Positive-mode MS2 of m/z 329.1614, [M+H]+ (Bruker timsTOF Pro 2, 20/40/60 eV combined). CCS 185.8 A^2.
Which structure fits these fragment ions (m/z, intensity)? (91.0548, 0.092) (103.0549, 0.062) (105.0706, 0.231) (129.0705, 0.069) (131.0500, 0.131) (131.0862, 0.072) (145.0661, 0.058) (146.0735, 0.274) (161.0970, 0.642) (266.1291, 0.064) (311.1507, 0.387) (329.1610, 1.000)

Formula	C17H20N4O3
Smiles	COc1cc(C2(C(=O)Nc3ccn(CC(N)=O)n3)CC2)ccc1C
